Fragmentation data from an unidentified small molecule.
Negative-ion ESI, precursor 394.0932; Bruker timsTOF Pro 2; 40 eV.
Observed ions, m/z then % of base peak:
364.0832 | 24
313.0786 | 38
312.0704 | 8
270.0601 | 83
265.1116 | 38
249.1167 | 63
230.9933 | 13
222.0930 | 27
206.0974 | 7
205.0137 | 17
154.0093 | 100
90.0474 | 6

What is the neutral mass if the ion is [M-H]-? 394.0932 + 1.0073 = 395.1005 Da.
Formula: C19H19F2NO4S, +0.5 ppm, RDBE 10 (one of 163 candidates at 10 ppm).
Annotated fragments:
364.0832 C18H16F2NO3S-, loss of formaldehyde (CH2O)
312.0704 C17H14NO3S-, loss of C2H4F2O
270.0601 C12H13FNO3S-, loss of C7H5FO
230.9933 C9H5F2O3S-, loss of C10H13NO
222.0930 C15H12NO-, loss of C4H6F2O3S
206.0974 C15H12N-, loss of C4H6F2O4S
205.0137 C8H7F2O2S-, loss of C11H11NO2
Candidate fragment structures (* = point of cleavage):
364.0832 *C1c2ccccc2CCN1C(=O)Cc1ccc(S(=O)(=O)C(F)F)cc1
312.0704 *C1c2ccccc2CCN1C(=O)Cc1ccc(S(*)(=O)=O)cc1
230.9933 *C(=O)Cc1ccc(S(=O)(=O)C(F)F)cc1
205.0137 *Cc1ccc(S(=O)(=O)C(F)F)cc1
Result: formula C19H19F2NO4S, SMILES O=C(Cc1ccc(S(=O)(=O)C(F)F)cc1)N1CCc2ccccc2C1CO
